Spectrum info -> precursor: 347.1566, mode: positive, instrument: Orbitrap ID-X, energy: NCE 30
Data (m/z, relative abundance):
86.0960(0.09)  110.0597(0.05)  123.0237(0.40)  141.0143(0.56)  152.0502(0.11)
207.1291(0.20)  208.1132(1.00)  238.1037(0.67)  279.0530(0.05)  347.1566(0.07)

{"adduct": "[M+H]+", "formula": "C19H20F2N2O2", "name": "2-fluoro-N-{3-[(2-fluorobenzoyl)amino]-2,2-dimethylpropyl}benzamide", "smiles": "CC(C)(CNC(=O)c1ccccc1F)CNC(=O)c1ccccc1F"}
